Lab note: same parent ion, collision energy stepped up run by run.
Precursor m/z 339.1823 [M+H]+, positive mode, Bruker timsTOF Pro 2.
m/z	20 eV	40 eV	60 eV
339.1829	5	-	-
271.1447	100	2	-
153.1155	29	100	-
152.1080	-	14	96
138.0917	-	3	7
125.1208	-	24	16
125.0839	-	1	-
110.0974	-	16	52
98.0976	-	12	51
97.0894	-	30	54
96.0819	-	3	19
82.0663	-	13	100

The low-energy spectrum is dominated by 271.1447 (C16H19N2O2+), the high-energy spectrum by 82.0663 (C5H8N+).
1. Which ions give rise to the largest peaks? 271.1447 C16H19N2O2+; 152.1080 C9H14NO+; 125.1208 C8H15N+; 110.0974 C7H12N+; 98.0976 C6H12N+; 97.0894 C6H11N+; 96.0819 C6H10N+; 82.0663 C5H8N+
2. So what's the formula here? C19H22N4O2
3. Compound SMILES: CC(Oc1ccc(C#N)cc1)C(=O)N1CCCCC1Cn1cccn1
